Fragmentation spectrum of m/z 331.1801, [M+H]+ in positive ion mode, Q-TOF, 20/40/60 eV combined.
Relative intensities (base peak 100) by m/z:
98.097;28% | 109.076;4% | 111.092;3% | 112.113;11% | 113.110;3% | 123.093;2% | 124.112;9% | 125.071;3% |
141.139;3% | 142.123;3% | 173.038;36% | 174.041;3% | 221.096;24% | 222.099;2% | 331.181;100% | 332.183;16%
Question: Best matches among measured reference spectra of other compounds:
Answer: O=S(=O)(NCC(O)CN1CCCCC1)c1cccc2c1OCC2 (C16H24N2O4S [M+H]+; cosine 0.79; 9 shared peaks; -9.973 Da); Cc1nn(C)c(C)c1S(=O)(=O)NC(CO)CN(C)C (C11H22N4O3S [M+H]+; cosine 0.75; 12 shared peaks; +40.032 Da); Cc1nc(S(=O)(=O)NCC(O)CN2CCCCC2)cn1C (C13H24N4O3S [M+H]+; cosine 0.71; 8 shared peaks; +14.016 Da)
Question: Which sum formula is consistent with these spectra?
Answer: C14H26N4O3S
Question: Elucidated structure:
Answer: Cc1nn(C)c(C)c1S(=O)(=O)NCC(O)CN1CCCCC1
Question: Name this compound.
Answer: N-[(2S)-2-hydroxy-3-(piperidin-1-yl)propyl]-1,3,5-trimethyl-1H-pyrazole-4-sulfonamide
